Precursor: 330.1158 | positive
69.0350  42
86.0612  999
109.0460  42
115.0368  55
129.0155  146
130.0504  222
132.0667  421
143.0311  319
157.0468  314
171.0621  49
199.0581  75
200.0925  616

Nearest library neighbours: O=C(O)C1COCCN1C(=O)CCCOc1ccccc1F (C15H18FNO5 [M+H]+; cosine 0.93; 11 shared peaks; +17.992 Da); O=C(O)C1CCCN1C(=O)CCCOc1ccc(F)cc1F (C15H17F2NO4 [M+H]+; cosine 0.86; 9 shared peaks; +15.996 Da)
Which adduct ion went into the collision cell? [M+H]+
Calc. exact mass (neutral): 329.1075
Formula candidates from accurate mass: C15H17F2NO5 (+3.2 ppm), C10H18ClF2N5O3 (+5.8 ppm), C15H18ClF2N3O (-6.5 ppm), C17H22Cl2FN (-8.5 ppm); 56 CHNOPSFCl formulas within 10 ppm
Identify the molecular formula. C15H17F2NO5
Give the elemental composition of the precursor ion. C15H18F2NO5+
Annotate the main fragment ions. 143.0311 C7H5F2O+, 132.0667 C5H10NO3+, 86.0612 C4H8NO+
Anyone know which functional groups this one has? carboxylic acid; amide; benzene ring; morpholine; aryl fluoride
Identify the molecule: 4-[4-(2,4-difluorophenoxy)butanoyl]morpholine-3-carboxylic acid
Canonical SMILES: O=C(O)C1COCCN1C(=O)CCCOc1ccc(F)cc1F
Instrument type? Bruker timsTOF Pro 2
Collision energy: 40 eV
Collision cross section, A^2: 172.8
